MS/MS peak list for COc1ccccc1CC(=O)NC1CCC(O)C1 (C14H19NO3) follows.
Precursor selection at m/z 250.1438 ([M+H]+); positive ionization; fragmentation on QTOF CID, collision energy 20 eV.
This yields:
m/e, I(rel), assignment
121.065, 1.000, C8H9O+
102.092, 0.456, C5H12NO+
232.134, 0.411, C14H18NO2+
250.145, 0.337, C14H20NO3+
166.087, 0.256, C9H12NO2+
84.081, 0.253, C5H10N+
149.060, 0.086, C9H9O2+
67.055, 0.029, C5H7+
91.055, 0.028, C7H7+
